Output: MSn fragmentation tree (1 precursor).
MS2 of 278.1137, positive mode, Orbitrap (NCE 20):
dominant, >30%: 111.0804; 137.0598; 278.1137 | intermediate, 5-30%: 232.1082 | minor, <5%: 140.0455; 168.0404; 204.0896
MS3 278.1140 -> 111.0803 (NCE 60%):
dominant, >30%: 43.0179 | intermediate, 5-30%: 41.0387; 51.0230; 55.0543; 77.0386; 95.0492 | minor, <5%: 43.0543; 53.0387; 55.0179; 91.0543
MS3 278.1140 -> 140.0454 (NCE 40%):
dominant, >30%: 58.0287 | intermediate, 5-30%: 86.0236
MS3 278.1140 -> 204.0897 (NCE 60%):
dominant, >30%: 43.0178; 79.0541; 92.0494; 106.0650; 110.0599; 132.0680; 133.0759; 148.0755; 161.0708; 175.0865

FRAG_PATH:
C13H16N3O4+ -(C6H5N3O3)-> C7H11O+
C13H16N3O4+ -(C8H10O2)-> C5H6N3O2+
- which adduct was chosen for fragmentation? [M+H]+
- Molecular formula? C13H15N3O4
- Structure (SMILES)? Cc1oc(C)c(C(=O)Nc2cnn(CC(=O)O)c2)c1C
